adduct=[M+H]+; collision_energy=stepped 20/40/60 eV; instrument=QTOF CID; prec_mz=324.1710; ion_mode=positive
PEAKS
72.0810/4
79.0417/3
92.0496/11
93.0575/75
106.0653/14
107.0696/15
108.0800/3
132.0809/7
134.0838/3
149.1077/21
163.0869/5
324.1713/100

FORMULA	C19H21N3O2
SMILES	CC(Oc1ccc(C#N)cc1)C(=O)N(Cc1cccnc1)C(C)C
